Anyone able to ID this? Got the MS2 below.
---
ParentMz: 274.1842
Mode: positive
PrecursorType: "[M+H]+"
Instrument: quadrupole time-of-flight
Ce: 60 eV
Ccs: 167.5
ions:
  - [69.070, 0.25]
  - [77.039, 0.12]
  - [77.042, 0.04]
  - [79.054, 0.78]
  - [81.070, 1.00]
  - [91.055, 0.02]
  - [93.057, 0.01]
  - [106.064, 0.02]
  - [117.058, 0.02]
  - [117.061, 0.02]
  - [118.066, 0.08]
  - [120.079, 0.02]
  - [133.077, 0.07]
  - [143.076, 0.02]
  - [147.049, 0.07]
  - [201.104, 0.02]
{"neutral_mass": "273.1763", "precursor_ion": "C14H28NO2S+", "fragments": "147.049 C6H11O2S+; 81.070 C6H9+; 79.054 C6H7+; 77.039 C6H5+; 69.070 C5H9+", "formula": "C14H27NO2S", "rdbe": "2", "groups": "secondary amine", "smiles": "CC1CCC(NCC2CCS(=O)(=O)CC2)CC1C"}
